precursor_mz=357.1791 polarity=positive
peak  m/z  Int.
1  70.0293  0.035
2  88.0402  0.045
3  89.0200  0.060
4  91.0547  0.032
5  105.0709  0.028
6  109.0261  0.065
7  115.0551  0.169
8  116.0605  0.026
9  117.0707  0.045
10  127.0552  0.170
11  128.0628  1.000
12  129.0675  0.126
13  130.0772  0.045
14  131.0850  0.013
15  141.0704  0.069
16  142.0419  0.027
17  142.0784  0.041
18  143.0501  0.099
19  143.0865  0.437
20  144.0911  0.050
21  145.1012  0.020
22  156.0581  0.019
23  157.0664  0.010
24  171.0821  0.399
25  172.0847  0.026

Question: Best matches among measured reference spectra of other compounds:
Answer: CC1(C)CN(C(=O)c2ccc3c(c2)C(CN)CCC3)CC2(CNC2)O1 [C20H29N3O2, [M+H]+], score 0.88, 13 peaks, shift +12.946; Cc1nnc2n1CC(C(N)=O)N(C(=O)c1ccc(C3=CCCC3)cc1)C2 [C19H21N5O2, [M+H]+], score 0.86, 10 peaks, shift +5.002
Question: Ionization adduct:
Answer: [M+H]+
Question: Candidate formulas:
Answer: C18H23F3N2O2 (+1.9 ppm), C14H19F3N8 (+9.4 ppm), C18H29O5P (-9.7 ppm); 59 CHNOPSFCl formulas within 10 ppm
Question: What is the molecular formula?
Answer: C18H23F3N2O2
Question: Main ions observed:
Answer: 141.0704 C11H9+; 115.0551 C6H8FO+; 109.0261 C4H4F3+
Question: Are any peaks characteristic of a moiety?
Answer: 91.0547 = benzyl/tropylium
Question: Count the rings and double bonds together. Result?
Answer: 7
Question: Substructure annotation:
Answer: amide, primary amine, benzene ring, morpholine, trifluoromethyl
Question: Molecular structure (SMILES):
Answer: c1c(C(=O)N2CCOC(C(F)(F)F)C2C)ccc2c1C(CN)CCC2
Question: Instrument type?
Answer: Bruker timsTOF Pro 2
Question: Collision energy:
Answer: 60 eV
Question: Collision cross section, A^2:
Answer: 189.5
